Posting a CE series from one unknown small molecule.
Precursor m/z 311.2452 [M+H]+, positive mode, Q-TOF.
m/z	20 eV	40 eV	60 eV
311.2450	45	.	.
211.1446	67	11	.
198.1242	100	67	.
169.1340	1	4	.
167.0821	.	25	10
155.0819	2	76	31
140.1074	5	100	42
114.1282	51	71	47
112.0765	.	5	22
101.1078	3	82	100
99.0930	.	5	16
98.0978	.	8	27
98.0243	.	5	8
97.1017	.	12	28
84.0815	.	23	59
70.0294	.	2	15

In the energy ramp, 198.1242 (C9H16N3O2+) starts as the base peak and 101.1078 (C5H13N2+) ends as it.
FRAGMENTS: 211.1446 C11H19N2O2+; 198.1242 C9H16N3O2+; 167.0821 C8H11N2O2+; 155.0819 C7H11N2O2+; 140.1074 C8H14NO+; 114.1282 C7H16N+; 112.0765 C6H10NO+; 101.1078 C5H13N2+
FORMULA: C16H30N4O2
SMILES: CN1CCN(C(=O)CCNC(=O)N2CCCC(C)(C)C2)CC1
